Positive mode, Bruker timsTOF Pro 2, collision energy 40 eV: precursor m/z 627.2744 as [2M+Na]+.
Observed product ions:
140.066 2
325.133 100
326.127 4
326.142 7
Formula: C17H19FN2O2
Precursor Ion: C34H38F2N4NaO4+
